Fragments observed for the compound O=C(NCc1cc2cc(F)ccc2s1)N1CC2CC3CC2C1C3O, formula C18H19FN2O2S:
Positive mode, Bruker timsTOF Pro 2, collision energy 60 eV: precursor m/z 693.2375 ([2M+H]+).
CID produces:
**big peaks (over 30%)** 122.097 [C8H12N+] / 166.086 [C9H12NO2+]
**mid-size peaks (5 to 30%)** 68.050 / 93.071 / 165.017 [C9H6FS+] / 347.122 [C18H20FN2O2S+]
**small peaks (up to 5%)** 148.077
CCS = 237.1
